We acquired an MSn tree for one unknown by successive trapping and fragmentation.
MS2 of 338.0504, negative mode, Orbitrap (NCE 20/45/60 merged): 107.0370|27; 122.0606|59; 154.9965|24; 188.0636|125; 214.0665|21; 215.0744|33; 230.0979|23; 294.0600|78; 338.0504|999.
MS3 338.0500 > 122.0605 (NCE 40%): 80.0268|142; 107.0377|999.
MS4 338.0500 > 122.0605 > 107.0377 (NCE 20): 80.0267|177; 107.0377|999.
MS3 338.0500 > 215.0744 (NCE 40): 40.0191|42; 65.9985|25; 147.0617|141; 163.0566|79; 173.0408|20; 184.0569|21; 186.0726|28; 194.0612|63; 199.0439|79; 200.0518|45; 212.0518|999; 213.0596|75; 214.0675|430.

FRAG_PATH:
C15H13FNO5S- -(C8H5FO4S)-> C7H8NO- -(CH3)-> C6H5NO-
- Precursor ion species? [M-H]-
- Formula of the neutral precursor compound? C15H14FNO5S
- Putative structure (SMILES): COc1cc(NS(=O)(=O)c2cc(F)ccc2C)ccc1C(=O)O
